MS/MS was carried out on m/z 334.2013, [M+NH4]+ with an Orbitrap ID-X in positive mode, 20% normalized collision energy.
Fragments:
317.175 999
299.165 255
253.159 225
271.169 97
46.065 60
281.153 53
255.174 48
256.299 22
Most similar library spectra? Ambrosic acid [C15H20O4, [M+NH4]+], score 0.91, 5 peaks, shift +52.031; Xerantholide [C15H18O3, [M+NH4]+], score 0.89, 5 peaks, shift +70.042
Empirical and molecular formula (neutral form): C19H24O4
Major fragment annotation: 317.175 C19H25O4+, 299.165 C19H23O3+, 281.153 C19H21O2+, 271.169 C18H23O2+, 255.174 C18H23O+, 253.159 C18H21O+
Report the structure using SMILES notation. C=CC1(C)C=C2C(=O)OC(=O)C3=C(CCCC3(C)C)C2(O)CC1
